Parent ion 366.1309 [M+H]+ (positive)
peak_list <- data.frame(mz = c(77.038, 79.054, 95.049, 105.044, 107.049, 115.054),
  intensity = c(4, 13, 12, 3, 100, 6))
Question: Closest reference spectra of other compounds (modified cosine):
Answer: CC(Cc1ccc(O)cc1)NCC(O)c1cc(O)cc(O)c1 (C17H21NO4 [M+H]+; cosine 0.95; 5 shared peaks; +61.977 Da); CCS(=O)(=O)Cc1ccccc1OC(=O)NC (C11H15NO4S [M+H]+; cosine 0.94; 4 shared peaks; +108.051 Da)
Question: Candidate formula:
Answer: C19H18F3NO3
Question: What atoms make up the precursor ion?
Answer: C19H19F3NO3+
Question: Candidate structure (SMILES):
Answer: CN(Cc1cccc(O)c1)C(=O)C1CC1c1ccccc1OC(F)(F)F
Question: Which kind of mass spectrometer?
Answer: Orbitrap ID-X
Question: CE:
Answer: NCE 60%
